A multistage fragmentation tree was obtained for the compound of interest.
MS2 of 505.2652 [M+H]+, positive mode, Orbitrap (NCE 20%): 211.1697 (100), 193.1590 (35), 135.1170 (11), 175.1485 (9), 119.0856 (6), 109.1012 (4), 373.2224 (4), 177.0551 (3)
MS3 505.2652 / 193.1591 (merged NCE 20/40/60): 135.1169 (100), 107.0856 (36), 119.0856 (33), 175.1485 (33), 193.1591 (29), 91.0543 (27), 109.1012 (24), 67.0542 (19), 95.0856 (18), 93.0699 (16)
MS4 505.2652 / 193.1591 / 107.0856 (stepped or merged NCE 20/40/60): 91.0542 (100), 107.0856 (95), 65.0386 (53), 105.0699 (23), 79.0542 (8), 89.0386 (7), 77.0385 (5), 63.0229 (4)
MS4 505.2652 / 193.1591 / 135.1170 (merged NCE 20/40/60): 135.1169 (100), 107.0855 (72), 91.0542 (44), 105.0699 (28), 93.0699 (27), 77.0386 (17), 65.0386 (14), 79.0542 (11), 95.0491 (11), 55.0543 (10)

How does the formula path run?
C24H41O11+, minus C11H20O10 gives C13H21O+, minus C5H10O gives C8H11+
C24H41O11+, minus C11H20O10 gives C13H21O+, minus C3H6O gives C10H15+
FORMULA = C24H40O11
SMILES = CC1=CC(=O)CC(C)(C)C1CCC(C)OC1OC(COC2OCC(O)C(O)C2O)C(O)C(O)C1O
NAME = 2-Cyclohexen-1-one, 3,5,5-trimethyl-4-(3-((6-O-beta-D-xylopyranosyl-beta-D-glucopyranosyl)oxy)butyl)-
